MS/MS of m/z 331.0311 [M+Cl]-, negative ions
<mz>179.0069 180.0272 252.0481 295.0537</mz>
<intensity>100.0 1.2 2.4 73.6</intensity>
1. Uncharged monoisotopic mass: 296.0620
2. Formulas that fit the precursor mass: C10H11F3N2O5 (-1.0 ppm), C14H14FO4P (+1.1 ppm), C12H15ClF2O4 (-3.4 ppm), C11H12F4N2OS (+3.6 ppm), C13H13FN2O3S (-4.7 ppm); 32 CHNOPSFCl formulas within 5 ppm
3. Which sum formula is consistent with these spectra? C10H11F3N2O5
4. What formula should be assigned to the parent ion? C10H11ClF3N2O5-
5. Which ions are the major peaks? 295.0537 C10H10F3N2O5-
6. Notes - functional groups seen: alcohol; pyrimidine; trifluoromethyl
7. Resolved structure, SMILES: OCC1OC(n2cc(C(F)(F)F)c(=O)[nH]c2=O)CC1O
8. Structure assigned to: Trifluridine
9. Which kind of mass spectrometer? Orbitrap ID-X
10. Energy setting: NCE 20
